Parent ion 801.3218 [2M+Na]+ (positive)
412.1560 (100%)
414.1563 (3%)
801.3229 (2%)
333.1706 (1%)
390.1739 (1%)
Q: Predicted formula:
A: C21H27NO4S
Q: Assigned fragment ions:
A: 412.1560 C21H27NNaO4S+
Q: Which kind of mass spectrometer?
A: Bruker timsTOF Pro 2
Q: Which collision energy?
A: stepped 20/40/60 eV
Q: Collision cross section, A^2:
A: 278.8
